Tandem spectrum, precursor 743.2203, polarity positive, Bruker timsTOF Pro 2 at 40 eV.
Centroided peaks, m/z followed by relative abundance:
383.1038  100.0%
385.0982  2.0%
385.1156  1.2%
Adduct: [2M+Na]+
Neutral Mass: 360.1144
Formula: C18H20N2O4S
Fragments: 383.1038 C18H20N2NaO4S+
